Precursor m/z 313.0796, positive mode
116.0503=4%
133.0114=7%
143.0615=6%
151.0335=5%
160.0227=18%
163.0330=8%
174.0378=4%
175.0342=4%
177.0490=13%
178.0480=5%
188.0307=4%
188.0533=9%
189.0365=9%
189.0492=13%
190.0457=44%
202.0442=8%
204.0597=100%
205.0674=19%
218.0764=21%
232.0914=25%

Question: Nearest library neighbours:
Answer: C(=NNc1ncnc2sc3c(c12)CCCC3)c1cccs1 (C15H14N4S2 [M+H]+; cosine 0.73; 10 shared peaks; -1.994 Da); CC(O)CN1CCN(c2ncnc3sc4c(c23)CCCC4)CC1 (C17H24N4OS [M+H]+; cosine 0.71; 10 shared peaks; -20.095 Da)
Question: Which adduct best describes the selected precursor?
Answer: [M+H]+
Question: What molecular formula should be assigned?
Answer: C12H16N4O2S2
Question: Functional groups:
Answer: sulfonamide, thiophene, pyrimidine
Question: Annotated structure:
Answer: c1nc(NCCS(N)(=O)=O)c2c3c(sc2n1)CCCC3
Question: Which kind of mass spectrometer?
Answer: Bruker timsTOF Pro 2
Question: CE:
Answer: 60 eV
Question: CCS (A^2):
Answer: 169.1
